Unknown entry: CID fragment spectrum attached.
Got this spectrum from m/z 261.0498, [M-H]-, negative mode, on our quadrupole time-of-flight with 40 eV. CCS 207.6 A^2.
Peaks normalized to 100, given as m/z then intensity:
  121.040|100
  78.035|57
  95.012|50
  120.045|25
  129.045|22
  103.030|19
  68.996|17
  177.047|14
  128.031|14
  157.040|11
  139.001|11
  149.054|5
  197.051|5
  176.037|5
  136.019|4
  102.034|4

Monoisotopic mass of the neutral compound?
262.0565
What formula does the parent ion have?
C10H8F3N2O3-
Dominant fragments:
121.040 C6H5N2O-; 95.012 C3H2F3-; 78.035 C5H4N-
State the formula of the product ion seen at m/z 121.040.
C6H5N2O-
m/z 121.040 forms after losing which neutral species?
C4H3F3O2
Which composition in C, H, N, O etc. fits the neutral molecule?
C10H9F3N2O3
Number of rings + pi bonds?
6
Identify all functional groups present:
carboxylic acid; amide; pyridine; trifluoromethyl
Which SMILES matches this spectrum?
O=C(O)CC(NC(=O)c1ccncc1)C(F)(F)F
Putative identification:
4,4,4-trifluoro-3-[(pyridin-4-yl)formamido]butanoic acid
